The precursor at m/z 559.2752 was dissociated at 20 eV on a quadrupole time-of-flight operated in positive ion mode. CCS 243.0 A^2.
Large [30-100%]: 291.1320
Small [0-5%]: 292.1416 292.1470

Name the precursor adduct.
[2M+Na]+
Which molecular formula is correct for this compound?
C13H20N2O4
